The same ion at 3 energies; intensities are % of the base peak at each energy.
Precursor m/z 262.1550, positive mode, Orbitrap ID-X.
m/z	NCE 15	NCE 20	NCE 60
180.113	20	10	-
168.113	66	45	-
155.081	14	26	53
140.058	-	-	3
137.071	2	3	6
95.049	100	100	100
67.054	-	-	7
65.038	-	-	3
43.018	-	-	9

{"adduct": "[M+H]+", "formula": "C14H19N3O2", "smiles": "Cc1ccc(CN(C)C(=O)c2cc(C(C)C)[nH]n2)o1"}
